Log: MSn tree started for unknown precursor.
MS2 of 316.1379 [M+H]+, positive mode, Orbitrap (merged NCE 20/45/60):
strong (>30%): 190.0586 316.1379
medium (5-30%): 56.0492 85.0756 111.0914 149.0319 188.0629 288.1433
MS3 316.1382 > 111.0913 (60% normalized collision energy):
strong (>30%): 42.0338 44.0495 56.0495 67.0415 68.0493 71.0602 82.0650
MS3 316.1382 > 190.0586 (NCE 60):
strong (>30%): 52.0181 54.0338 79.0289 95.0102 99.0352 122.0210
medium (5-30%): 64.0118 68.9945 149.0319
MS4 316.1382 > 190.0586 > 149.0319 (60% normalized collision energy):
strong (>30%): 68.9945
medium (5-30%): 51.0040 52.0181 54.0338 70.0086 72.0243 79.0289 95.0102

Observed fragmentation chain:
C13H17F3N5O+ -(C7H6F3N3O)-> C6H11N2+
C13H17F3N5O+ -(C6H10N2O)-> C7H7F3N3+ -(C2H3N)-> C5H4F3N2+
Formula: C13H16F3N5O
Smiles: C1CNC(=O)CN1C1CN(c2cc(C(F)(F)F)nc(C)n2)C1
